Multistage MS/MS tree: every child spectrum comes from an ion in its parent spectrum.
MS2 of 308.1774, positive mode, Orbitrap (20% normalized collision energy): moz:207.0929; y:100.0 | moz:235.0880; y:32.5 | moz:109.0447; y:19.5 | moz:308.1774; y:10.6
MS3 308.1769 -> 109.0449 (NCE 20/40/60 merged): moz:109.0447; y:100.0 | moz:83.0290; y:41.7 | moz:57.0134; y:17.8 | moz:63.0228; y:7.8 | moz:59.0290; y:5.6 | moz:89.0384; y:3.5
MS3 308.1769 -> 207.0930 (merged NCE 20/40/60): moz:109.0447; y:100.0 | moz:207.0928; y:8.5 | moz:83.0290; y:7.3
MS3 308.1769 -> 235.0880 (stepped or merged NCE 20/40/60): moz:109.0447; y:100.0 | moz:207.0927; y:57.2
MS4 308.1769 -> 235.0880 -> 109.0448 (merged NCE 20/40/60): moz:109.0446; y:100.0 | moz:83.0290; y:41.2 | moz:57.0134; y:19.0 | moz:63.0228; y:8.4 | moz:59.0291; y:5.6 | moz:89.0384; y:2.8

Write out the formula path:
C16H23FN3O2+ -(C9H17N3O2)-> C7H6F+
C16H23FN3O2+ -(C5H11NO)-> C11H12FN2O+
C16H23FN3O2+ -(C4H11N)-> C12H12FN2O2+ -(C5H6N2O2)-> C7H6F+
Adduct: [M+H]+
Formula: C16H22FN3O2
Smiles: CC(C)CNC(=O)CN1CCN(Cc2ccc(F)cc2)C1=O
Name: 2-{3-[(4-FLUOROPHENYL)METHYL]-2-OXOIMIDAZOLIDIN-1-YL}-N-(2-METHYLPROPYL)ACETAMIDE
